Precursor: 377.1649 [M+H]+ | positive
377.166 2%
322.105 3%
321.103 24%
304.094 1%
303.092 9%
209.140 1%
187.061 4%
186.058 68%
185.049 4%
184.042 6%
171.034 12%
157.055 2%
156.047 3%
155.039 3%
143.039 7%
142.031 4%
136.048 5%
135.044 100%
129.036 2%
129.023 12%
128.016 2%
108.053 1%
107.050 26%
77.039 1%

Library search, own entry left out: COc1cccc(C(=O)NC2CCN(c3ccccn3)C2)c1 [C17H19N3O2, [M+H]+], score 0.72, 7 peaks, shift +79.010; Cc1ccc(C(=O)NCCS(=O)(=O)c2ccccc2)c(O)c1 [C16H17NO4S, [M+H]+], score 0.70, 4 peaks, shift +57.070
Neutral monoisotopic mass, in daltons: 376.1569
Formula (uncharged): C18H24N4O3S
Assign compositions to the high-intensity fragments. 321.103 C14H17N4O3S+, 303.092 C14H15N4O2S+, 185.049 C6H9N4OS+, 135.044 C8H7O2+, 107.050 C7H7O+
List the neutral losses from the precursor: C4H8 (butene) to 321.103
Identify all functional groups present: carboxylic acid; thioether; benzene ring; morpholine
Report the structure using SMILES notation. CC(C)Cn1c(SCc2ccc(C(=O)O)cc2)nnc1N1CCOCC1
Instrument: Bruker timsTOF Pro 2
Energy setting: 40 eV
CCS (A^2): 187.0
